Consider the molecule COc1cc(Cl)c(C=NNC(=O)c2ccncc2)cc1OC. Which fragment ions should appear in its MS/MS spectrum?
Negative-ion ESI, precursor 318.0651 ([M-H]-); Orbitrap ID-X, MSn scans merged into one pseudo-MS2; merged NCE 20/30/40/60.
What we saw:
major: 166.9776	138.9830	318.0642 [C15H13ClN3O3-]	182.0009 [C8H5ClNO2-]
moderate: 89.9985
minor: 103.0064	303.0408 [C14H10ClN3O3-]	131.0013
